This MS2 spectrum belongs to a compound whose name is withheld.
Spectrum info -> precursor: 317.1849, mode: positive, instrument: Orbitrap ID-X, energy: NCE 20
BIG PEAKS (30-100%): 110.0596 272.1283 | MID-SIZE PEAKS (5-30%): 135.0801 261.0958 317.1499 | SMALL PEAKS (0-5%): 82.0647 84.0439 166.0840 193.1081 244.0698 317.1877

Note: [M+H]+ assumed; M = 317.1849 - 1.0073 = 316.1776 Da.
How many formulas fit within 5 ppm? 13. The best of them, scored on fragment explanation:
C8H22F2N8O3 -2.1 ppm, 55%
C16H26F2N2S -2.7 ppm, 48%
C18H24N2O3 -3.4 ppm, 91%
C18H24N2O3 explains the most fragment signal, so it is taken as the formula (-3.4 ppm, 8 rings plus double bonds).
Main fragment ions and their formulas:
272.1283 C16H18NO3+, loss of dimethylamine or ethylamine (C2H7N)
135.0801 C9H11O+, loss of C9H14N2O2
110.0596 C6H8NO+, loss of C12H17NO2
It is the C18H24N2O3 compound drawn as CCOc1ccc(CC(=O)NCC(c2ccco2)N(C)C)cc1.
